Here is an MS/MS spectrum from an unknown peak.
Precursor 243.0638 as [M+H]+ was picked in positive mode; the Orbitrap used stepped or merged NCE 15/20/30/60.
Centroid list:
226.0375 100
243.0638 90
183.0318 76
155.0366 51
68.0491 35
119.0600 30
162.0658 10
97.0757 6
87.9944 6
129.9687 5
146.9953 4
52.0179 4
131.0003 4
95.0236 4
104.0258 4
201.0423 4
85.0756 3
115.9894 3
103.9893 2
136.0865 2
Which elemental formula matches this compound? C9H11ClN4O2
Identify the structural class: Diazines / Pyrimidines and pyrimidine derivatives
Connectivity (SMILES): N=C1CCCN1Cc1nc(O)nc(O)c1Cl
Which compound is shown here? Tipiracil
